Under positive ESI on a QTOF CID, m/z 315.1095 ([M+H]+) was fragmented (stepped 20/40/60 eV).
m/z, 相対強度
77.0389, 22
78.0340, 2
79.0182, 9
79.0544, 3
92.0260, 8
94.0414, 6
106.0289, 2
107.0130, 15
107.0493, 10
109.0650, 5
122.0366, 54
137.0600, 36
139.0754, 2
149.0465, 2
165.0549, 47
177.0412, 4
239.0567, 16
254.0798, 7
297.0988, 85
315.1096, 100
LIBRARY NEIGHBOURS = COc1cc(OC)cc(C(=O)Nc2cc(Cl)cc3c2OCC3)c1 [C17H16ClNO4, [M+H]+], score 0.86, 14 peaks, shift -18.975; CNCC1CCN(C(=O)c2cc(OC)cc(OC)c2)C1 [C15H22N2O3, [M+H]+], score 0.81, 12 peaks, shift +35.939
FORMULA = C15H14N4O4
SMILES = COc1cc(OC)cc(C(=O)Nc2nnc(-c3ccoc3)[nH]2)c1
